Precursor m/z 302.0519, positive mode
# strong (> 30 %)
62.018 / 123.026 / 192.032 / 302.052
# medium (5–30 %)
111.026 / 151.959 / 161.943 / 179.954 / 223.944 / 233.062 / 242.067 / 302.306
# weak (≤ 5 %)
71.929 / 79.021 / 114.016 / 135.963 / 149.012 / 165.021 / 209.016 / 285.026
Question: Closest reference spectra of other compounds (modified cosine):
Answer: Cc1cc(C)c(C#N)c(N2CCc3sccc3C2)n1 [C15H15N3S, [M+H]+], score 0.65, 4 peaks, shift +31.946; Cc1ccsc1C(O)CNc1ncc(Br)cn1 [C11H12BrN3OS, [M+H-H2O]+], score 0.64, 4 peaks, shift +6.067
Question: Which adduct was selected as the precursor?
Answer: [M+H]+
Question: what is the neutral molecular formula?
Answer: C15H12ClN3S
Question: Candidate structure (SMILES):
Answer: c12ccsc1CCN(c1cnc3cc(Cl)ccc3n1)C2
Question: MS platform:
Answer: Orbitrap ID-X
Question: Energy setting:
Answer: 30% (normalized)
